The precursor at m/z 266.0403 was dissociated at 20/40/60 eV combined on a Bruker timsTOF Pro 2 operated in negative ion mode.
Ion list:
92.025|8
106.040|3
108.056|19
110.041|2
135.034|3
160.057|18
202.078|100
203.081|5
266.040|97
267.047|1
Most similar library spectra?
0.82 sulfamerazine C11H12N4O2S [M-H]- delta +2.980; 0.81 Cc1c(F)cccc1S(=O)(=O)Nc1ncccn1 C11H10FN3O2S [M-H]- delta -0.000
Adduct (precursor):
[M-H]-
Molecular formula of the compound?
C11H10FN3O2S
Major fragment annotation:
108.056 C5H6N3-; 92.025 C4H2N3-
Compound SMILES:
Cc1ccnc(NS(=O)(=O)c2cccc(F)c2)n1
